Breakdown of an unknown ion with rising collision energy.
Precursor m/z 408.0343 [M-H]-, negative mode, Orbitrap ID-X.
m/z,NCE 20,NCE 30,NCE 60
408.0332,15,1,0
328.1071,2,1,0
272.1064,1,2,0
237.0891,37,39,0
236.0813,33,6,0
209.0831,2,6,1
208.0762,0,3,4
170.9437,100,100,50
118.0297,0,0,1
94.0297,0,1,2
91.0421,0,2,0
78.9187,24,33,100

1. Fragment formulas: 237.0891 C14H11N3O-, 236.0813 C14H10N3O-, 78.9187 Br-
2. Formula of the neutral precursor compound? C20H16BrN3O2
3. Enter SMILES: O=C(NN=Cc1ccncc1)c1ccc(COc2ccccc2Br)cc1
